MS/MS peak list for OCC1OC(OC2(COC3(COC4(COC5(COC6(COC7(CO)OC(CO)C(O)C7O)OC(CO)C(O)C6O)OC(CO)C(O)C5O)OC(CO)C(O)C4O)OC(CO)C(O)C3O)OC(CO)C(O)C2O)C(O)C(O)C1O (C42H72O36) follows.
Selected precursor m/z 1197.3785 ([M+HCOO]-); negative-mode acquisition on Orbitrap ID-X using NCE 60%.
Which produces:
{89.0242, 999} (C3H5O3-) | {71.0136, 974} (C3H3O2-) | {101.0243, 781} (C4H5O3-) | {113.0245, 634} (C5H5O3-) | {59.0136, 393} (C2H3O2-) | {85.0293, 318} (C4H5O2-)
